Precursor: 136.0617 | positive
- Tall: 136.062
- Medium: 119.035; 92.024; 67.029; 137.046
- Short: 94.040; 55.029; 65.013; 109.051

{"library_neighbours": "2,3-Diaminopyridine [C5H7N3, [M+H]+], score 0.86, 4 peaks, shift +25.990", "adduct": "[M+H]+", "candidate_formulas": "C5H5N5 (-0.5 ppm)", "formula": "C5H5N5", "neutral_losses": "H3N (ammonia) to 119.035", "class": "Purines and purine derivatives", "np_class": "Alkaloids / Pseudoalkaloids", "groups": "imidazole, pyrimidine", "smiles": "Nc1ncnc2nc[nH]c12", "name": "adenine", "reported_from": "Homo sapiens, Escherichia coli, Caenorhabditis elegans, Angelica sinensis and others", "instrument": "Orbitrap ID-X", "collision_energy": "merged NCE 15/20/60"}
